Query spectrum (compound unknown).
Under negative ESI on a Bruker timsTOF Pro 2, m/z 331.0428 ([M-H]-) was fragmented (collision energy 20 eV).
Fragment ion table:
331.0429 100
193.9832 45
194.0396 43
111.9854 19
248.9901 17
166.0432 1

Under [M-H]-, neutral M equals 331.0428 + 1.0073 = 332.0501 Da.
Q: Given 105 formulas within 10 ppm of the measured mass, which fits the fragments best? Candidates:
C7H15Cl2FN8S -0.2 ppm, 100%
C15H13ClN4OS +0.7 ppm, 100%
C13H12N6OS2 -4.0 ppm, 100%
Explained-intensity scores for C15H13ClN4OS and C13H12N6OS2 are indistinguishable; the molecular formula is C15H13ClN4OS (+0.7 ppm, RDBE 11).
Formulas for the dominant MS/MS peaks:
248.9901 C11H6ClN2OS-, loss of C4H6N2
193.9832 C9H5ClNS-, loss of C6H7N3O
Annotation: c1(-c2ncc(CNC(=O)c3ccnn3C)s2)ccc(Cl)cc1, C15H13ClN4OS
